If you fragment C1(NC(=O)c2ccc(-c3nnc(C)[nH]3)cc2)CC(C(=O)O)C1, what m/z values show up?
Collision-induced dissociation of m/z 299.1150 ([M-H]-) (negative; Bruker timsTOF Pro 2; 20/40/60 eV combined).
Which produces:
strong (>30%): 157.0646 [C11H9O-] 158.0732 [C9H8N3-] 299.1162 [C15H15N4O3-]
medium (5-30%): 115.0300 201.0783 [C10H9N4O-] 227.0932 [C12H11N4O-] 255.1243 [C14H15N4O-]
weak (<5%): 115.0419
CCS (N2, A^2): 175.7
